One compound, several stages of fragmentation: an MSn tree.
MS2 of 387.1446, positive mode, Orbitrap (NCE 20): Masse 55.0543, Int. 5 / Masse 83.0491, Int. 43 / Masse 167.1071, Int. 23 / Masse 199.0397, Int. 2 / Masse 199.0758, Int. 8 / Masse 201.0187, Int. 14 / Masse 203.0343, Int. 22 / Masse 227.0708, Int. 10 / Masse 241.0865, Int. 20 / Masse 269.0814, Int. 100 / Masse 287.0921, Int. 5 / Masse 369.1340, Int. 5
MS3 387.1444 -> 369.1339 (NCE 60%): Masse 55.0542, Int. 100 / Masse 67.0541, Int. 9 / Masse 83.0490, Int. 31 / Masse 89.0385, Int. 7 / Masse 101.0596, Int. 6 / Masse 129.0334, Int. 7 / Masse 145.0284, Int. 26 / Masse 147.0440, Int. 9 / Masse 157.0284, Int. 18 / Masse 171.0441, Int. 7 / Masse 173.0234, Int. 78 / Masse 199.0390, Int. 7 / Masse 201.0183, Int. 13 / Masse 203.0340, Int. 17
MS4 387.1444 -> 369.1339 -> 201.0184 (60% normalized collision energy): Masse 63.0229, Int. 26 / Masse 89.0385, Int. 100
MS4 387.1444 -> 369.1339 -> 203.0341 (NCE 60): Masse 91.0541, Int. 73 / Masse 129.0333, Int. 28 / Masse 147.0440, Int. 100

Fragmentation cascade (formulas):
C21H23O7+ -(H2O)-> C21H21O6+ -(C10H16O2)-> C11H5O4+
C21H23O7+ -(H2O)-> C21H21O6+ -(C10H14O2)-> C11H7O4+
State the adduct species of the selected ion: [M+H]+
Identify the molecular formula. C21H22O7
Identify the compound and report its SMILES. O=C(OC(C)(C)C(O)COc1c2occc2cc2ccc(=O)oc12)C(C)=CC
Annotated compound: [3-hydroxy-2-methyl-4-(7-oxofuro[3,2-g]chromen-9-yl)oxybutan-2-yl] (Z)-2-methylbut-2-enoate
